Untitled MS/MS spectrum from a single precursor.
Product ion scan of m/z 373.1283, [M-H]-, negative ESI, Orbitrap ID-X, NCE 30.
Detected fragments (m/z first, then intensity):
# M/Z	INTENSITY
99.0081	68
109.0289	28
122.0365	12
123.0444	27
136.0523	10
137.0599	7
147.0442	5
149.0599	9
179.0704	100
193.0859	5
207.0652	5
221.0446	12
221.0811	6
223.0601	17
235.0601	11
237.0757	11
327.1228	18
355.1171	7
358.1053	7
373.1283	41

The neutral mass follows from [M-H]- as 373.1283 + 1.0073 = 374.1356 Da.
Of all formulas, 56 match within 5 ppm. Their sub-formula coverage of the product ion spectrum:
C14H23N4O6P +0.1 ppm, 93%
C18H24F2O4S -2.0 ppm, 100%
C20H22O7 -2.6 ppm, 100%
Tie-break: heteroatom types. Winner C20H22O7 (-2.6 ppm, RDBE 10); runner-up C18H24F2O4S needs more element kinds.
Fragment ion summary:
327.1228 C19H19O5-, loss of formic acid (or H2O + CO) (CH2O2)
223.0601 C11H11O5-, loss of C9H10O2
221.0446 C11H9O5-, loss of C9H12O2
179.0704 C10H11O3-, loss of C10H10O4
123.0444 C7H7O2-, loss of C13H14O5
109.0289 C6H5O2-, loss of C14H16O5
99.0081 C4H3O3-, loss of C16H18O4
Chemical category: Lignans, neolignans and related compounds > Furanoid lignans > Tetrahydrofuran lignans
From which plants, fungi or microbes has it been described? Wikstroemia indica, Trachelospermum axillare, Bupleurum salicifolium, among others
Answer: C20H22O7, COc1cc(CC2COC(=O)C2(O)Cc2ccc(O)c(OC)c2)ccc1O
